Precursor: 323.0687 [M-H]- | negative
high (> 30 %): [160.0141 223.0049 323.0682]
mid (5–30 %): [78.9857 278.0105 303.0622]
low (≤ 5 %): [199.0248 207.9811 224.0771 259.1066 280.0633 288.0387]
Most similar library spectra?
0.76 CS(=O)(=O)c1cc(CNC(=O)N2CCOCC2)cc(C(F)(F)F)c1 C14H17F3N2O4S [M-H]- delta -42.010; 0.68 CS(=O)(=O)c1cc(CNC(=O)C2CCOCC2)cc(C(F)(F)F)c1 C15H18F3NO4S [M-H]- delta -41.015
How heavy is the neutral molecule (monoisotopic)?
324.0755
Which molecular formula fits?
C12H15F3N2O3S
So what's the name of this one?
1-{[3-methanesulfonyl-5-(trifluoromethyl)phenyl]methyl}-3,3-dimethylurea
Canonical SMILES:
CN(C)C(=O)NCc1cc(C(F)(F)F)cc(S(C)(=O)=O)c1
Instrument:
Bruker timsTOF Pro 2
CE:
20/40/60 eV combined
Collision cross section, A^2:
167.2
